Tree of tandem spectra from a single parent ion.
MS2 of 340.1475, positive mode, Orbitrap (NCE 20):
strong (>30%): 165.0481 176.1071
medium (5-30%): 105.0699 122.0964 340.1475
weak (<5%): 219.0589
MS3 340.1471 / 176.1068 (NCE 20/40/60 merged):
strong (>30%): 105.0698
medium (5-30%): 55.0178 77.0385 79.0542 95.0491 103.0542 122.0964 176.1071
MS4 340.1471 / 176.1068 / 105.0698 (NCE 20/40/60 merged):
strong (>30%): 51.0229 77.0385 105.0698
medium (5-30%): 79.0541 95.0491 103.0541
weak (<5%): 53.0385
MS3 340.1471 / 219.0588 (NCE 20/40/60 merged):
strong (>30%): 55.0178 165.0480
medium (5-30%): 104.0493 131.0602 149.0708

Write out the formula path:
C19H22N3OS+, minus C8H8N2S gives C11H14NO+, minus C3H5NO gives C8H9+
C19H22N3OS+, minus C8H11N gives C11H11N2OS+
{"adduct": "[M+H]+", "formula": "C19H21N3OS", "smiles": "Cc1cc(C)c(C#N)c(SCCC(=O)NCCc2ccccc2)n1"}
